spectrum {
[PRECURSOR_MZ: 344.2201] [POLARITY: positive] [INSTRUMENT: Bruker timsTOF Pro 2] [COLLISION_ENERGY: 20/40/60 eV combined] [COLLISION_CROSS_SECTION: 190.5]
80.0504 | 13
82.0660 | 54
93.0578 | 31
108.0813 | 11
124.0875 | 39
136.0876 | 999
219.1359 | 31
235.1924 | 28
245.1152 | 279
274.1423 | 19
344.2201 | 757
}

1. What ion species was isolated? [M+H]+
2. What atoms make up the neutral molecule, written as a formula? C17H25N7O
3. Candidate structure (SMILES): C(CC)C1CC1NC(=O)Nc1cnn(Cc2nnc3n2CCCC3)c1
